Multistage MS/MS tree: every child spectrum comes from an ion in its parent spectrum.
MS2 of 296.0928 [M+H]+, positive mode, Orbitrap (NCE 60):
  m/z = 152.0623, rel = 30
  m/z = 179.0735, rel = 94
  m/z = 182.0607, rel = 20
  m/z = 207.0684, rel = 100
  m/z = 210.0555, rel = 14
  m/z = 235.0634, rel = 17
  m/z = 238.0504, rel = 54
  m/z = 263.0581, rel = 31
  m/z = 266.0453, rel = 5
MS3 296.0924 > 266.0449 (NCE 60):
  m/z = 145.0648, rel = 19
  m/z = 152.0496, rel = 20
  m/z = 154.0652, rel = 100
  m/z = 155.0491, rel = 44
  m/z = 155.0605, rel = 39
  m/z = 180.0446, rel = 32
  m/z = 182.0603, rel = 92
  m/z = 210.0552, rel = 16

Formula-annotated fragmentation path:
C17H14NO4+ -(C2H6)-> C15H8NO4+
Formula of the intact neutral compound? C17H13NO4
State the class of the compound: Alkaloids and derivatives > Aristolactams
Structure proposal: COc1c(OC)c(O)c2c3c(cc4ccccc42)NC(=O)c13
Which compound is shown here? Piperolactam D
Q: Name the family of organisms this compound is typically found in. Piperaceae
